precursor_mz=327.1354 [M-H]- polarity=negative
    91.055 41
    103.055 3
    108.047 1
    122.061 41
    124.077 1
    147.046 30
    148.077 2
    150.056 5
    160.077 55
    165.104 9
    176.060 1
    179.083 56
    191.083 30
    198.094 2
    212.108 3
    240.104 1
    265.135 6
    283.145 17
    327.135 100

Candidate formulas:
C18H20N2O4 (+1.1 ppm), C9H25N6O3PS (-6.0 ppm), C12H25ClN2O6 (+7.8 ppm), C10H21FN4O7 (+9.9 ppm); 52 CHNOPSFCl formulas within 10 ppm
What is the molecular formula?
C18H20N2O4
Proposed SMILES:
Cc1nc(C2CC2)oc1C(=O)N(C)C(Cc1ccccc1)C(=O)O
Which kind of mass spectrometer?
Bruker timsTOF Pro 2
CE:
20 eV
Collision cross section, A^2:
179.7
